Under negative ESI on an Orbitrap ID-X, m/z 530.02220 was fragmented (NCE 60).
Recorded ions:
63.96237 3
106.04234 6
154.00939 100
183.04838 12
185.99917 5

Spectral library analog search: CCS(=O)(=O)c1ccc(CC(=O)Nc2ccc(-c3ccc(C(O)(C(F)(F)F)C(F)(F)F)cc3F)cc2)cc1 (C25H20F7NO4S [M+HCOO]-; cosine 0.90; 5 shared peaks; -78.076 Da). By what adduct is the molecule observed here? [M-H]-. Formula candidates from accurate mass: C23H18Cl2F3NO4S (+1.7 ppm), C29H13ClF3NO2S (-2.4 ppm), C14H16Cl2FN7O10 (-4.7 ppm); 311 CHNOPSFCl formulas within 5 ppm. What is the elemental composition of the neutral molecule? C23H18Cl2F3NO4S. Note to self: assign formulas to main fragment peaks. 183.04838 C9H11O2S-. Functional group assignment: amide, sulfone, benzene ring, trifluoromethyl, aryl chloride. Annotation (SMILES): CCS(=O)(=O)c1ccc(CC(=O)Nc2cc(Cl)c(-c3ccccc3OC(F)(F)F)c(Cl)c2)cc1.
